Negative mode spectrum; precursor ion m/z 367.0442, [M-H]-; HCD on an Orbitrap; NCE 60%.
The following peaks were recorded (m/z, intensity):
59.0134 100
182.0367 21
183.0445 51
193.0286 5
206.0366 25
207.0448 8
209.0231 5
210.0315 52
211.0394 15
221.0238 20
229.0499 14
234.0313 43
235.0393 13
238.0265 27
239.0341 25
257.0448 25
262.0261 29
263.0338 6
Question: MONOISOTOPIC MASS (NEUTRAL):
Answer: 368.0532
Question: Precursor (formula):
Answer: C19H11O8-
Question: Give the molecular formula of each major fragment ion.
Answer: 262.0261 C16H6O4-; 257.0448 C14H9O5-; 238.0265 C14H6O4-; 234.0313 C15H6O3-; 59.0134 C2H3O2-
Question: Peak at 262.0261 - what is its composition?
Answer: C16H6O4-
Question: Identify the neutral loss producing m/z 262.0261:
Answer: C3H5O4
Question: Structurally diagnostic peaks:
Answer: 59.0134 = acetate or sugar cross-ring ion
Question: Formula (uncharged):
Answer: C19H12O8
Question: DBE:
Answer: 14
Question: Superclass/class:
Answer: Anthracenecarboxylic acids and derivatives
Question: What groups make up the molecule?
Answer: carboxylic acid; ester; ketone; benzene ring
Question: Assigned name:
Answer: Diacerein
Question: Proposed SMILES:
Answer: CC(=O)Oc1cccc2c1C(=O)c1c(OC(C)=O)cc(C(=O)O)cc1C2=O
